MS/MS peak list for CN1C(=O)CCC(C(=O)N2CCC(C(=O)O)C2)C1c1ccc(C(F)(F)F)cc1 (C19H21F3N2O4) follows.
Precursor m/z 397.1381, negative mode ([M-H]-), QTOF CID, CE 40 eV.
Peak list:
112.041:100 166.087:93 179.067:82 199.074:57 114.057:41 353.149:29 124.077:23 256.094:20
